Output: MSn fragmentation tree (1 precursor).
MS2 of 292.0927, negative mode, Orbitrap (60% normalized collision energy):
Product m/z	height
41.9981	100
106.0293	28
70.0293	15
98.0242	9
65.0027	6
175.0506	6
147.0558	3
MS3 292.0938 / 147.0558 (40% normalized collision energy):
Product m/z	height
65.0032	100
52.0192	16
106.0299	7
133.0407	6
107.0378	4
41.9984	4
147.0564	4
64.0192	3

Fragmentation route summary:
C13H14N3O5-, minus C5H7NO4 gives C8H7N2O-
Adduct	[M-H]-
Formula	C13H15N3O5
Smiles	Cc1cc(C(=O)NCC(C)(O)C(=O)O)c2c(C)noc2n1
